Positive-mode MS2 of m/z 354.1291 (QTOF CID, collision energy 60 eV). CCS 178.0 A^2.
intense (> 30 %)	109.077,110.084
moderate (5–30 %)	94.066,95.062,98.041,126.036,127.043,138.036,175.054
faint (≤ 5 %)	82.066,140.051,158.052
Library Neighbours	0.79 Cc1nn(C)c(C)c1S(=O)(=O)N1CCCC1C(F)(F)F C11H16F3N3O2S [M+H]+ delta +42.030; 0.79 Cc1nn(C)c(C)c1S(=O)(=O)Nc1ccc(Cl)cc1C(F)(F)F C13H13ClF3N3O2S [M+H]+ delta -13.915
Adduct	[M+H]+
Neutral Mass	353.1209
Candidate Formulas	C14H14F3N7O (+1.8 ppm), C16H20FN3O3S (+2.5 ppm), C12H20FN3O8 (-4.6 ppm), C19H19N3O2S (+5.7 ppm), C16H23ClF3NS (+7.5 ppm); 81 CHNOPSFCl formulas within 10 ppm
Formula	C16H20FN3O3S
Fragments	138.036 C7H5FNO+, 126.036 C6H5FNO+, 110.084 C6H10N2+, 98.041 C5H5FN+
Smiles	Cc1nn(C)c(C)c1S(=O)(=O)Nc1cc(F)ccc1OCC1CC1
